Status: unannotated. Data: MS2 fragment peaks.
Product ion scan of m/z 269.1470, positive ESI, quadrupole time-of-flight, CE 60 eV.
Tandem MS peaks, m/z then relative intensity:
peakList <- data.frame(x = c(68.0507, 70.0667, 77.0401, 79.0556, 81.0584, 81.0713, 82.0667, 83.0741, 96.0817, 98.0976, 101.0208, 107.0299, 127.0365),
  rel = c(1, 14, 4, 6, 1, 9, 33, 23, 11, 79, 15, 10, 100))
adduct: [M+H]+
neutral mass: 268.1387
fragments: 127.0365 C7H5F2+, 98.0976 C6H12N+, 83.0741 C5H9N+, 82.0667 C5H8N+, 70.0667 C4H8N+
formula: C14H18F2N2O
rdbe: 6
smiles: CC1NCCCC1NC(=O)Cc1cccc(F)c1F
name: 2-(2,3-difluorophenyl)-N-(2-methylpiperidin-3-yl)acetamide
